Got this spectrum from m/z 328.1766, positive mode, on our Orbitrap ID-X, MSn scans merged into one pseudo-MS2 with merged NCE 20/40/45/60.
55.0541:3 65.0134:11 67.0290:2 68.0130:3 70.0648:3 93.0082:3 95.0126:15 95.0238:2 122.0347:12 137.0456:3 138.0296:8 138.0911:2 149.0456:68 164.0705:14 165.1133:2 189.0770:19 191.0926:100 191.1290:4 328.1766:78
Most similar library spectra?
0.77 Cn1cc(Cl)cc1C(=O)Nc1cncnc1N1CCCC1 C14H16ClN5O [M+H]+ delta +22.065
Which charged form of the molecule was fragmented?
[M+H]+
Candidate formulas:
C17H21N5O2 (-0.6 ppm), C9H23ClFN9O (-1.5 ppm), C12H21F4N5O (+3.4 ppm), C12H24F3N5S (-3.4 ppm); 14 CHNOPSFCl formulas within 5 ppm
Deduce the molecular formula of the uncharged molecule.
C17H21N5O2
Formula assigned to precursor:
C17H22N5O2+
Which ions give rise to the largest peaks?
191.0926 C9H11N4O+, 189.0770 C9H9N4O+, 149.0456 C6H5N4O+
Groups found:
methoxy; urea; benzene ring; pyrrolidine; pyrimidine
Please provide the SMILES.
COc1ccc(C)cc1NC(=O)Nc1cnc(N2CCCC2)nc1
